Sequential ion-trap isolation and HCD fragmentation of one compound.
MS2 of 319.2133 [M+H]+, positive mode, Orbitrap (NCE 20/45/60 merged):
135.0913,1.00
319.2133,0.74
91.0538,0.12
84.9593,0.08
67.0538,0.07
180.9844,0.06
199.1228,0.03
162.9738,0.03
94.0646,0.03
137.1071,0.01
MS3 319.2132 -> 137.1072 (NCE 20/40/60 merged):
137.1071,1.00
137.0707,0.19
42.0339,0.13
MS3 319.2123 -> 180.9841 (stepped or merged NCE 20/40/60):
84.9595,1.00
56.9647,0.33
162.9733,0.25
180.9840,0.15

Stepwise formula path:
C17H27N4O2+ -(C9H14N2O2)-> C8H13N2+
{"formula": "C17H26N4O2", "smiles": "Cn1nc2c(c1CN1CCOC(C(=O)N3CCCC3)C1)CCC2"}
